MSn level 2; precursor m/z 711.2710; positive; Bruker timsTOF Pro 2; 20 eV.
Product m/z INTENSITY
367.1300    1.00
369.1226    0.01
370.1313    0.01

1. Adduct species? [2M+Na]+
2. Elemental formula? C15H24N2O5S
3. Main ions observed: 367.1300 C15H24N2NaO5S+
